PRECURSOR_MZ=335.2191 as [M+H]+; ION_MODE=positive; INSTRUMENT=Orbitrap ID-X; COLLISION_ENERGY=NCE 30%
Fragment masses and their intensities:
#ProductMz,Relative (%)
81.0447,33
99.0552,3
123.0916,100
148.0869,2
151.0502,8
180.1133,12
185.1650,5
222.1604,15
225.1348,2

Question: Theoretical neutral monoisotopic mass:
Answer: 334.2117
Question: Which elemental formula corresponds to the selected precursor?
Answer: C16H27N6O2+
Question: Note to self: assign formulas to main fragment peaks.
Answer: 222.1604 C12H20N3O+; 180.1133 C9H14N3O+; 151.0502 C7H7N2O2+; 123.0916 C7H11N2+; 81.0447 C4H5N2+
Question: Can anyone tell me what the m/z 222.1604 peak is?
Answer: C12H20N3O+
Question: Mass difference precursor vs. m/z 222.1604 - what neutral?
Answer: C4H7N3O
Question: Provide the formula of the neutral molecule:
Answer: C16H26N6O2
Question: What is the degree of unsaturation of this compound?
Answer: 7
Question: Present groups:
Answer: methoxy; tertiary amine; pyrrolidine; pyrazole
Question: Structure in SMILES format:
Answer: CCn1c(C2CC(OC)CN2Cc2ccnn2C(C)C)n[nH]c1=O
